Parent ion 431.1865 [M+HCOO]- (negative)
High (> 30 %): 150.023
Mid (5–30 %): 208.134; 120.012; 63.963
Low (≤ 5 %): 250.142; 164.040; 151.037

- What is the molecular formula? C18H30N2O5S
- Major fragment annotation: 208.134 C12H18NO2-; 150.023 C4H8NO3S-; 120.012 C3H6NO2S-; 63.963 O2S-
- Molecular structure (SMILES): O=C(CC12CC3CC(CC(O)(C3)C1)C2)NCCS(=O)(=O)N1CCOCC1
- Instrument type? Bruker timsTOF Pro 2
- CE: 60 eV
- CCS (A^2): 199.1
